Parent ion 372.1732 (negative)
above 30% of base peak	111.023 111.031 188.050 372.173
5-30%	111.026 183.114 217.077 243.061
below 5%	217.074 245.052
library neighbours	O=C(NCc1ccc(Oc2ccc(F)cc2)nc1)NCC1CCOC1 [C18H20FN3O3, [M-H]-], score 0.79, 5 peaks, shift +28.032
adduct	[M-H]-
formula	C20H24FN3O3
smiles	CC1(C)CC(NC(=O)NCc2ccc(Oc3ccc(F)cc3)nc2)CCO1
instrument	Bruker timsTOF Pro 2
collision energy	20/40/60 eV combined
ccs	202.4
